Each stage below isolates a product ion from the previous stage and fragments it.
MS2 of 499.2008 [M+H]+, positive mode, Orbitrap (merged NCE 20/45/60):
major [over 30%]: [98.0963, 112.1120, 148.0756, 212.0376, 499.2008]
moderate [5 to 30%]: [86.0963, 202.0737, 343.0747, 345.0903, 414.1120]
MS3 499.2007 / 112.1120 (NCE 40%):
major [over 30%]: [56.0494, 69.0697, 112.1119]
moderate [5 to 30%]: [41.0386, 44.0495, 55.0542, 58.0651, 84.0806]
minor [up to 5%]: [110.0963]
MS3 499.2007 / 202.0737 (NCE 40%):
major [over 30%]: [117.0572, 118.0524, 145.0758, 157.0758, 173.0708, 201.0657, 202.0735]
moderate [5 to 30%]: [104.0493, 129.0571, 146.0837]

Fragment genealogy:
C25H31N4O5S+, minus C18H17N3O5S gives C7H14N+
Q: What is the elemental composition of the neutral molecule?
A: C25H30N4O5S
Q: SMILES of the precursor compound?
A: CN(C)S(=O)(=O)c1ccc(C(O)=C2C(=O)C(=O)N(CCN3CCCCC3)C2c2cccnc2)cc1
